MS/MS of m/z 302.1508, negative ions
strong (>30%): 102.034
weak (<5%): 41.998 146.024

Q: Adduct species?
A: [M-H]-
Q: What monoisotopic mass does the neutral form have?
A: 303.1583
Q: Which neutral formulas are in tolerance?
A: C16H21N3O3 (-0.7 ppm), C8H23ClFN7O2 (-1.7 ppm), C10H22N7O2P (+2.7 ppm), C9H21N9OS (-3.0 ppm), C13H22FN3O4 (-4.5 ppm); 12 CHNOPSFCl formulas within 5 ppm
Q: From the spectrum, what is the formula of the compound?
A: C16H21N3O3
Q: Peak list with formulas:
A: 41.998 CNO-
Q: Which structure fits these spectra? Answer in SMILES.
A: CCC(C)C(CO)NC(=O)c1nn(C)c(=O)c2ccccc12
Q: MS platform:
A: Orbitrap ID-X
Q: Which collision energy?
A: NCE 60%
